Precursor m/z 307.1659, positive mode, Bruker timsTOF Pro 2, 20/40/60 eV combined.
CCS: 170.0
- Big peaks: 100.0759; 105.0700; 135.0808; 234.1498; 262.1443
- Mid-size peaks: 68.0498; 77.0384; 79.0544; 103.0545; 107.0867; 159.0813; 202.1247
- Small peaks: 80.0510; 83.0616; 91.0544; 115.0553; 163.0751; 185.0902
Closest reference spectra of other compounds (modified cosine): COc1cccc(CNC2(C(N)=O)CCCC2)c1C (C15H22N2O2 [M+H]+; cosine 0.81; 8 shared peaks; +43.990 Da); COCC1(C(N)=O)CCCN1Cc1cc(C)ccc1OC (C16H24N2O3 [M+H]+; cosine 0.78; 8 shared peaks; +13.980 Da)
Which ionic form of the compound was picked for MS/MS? [M+H]+
What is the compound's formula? C16H22N2O4
Fragment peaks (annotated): 262.1443 C15H20NO3+; 234.1498 C14H20NO2+; 135.0808 C9H11O+; 105.0700 C8H9+; 100.0759 C5H10NO+
What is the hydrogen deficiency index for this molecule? 7
Structure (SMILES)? COC1CC(C(N)=O)N(C(=O)COc2cc(C)ccc2C)C1
Which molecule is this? (2S,4S)-1-[2-(2,5-dimethylphenoxy)acetyl]-4-methoxypyrrolidine-2-carboxamide
